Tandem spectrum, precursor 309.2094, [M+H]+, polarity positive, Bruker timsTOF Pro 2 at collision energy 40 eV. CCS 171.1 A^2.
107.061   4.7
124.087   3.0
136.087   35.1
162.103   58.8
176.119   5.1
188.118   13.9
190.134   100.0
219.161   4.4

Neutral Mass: 308.2012
Formula: C16H25FN4O
Precursor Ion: C16H26FN4O+
Fragments: 219.161 C12H19N4+, 190.134 C11H16N3+, 188.118 C11H14N3+, 176.119 C10H14N3+, 162.103 C9H12N3+, 136.087 C7H10N3+, 107.061 C6H7N2+
Smiles: Cc1cc(C)nc(N2CCCC(N(C)C(=O)C(C)(C)F)C2)n1
